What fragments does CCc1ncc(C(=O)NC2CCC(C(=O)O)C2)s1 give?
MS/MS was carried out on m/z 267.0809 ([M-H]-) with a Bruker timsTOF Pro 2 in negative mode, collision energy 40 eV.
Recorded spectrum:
80.051 4 C5H6N-
82.029 6 C4H4NO-
110.061 17 C6H8NO-
111.045 59 C6H7O2-
112.023 100 C5H6NS-
154.050 62 C7H8NO3-
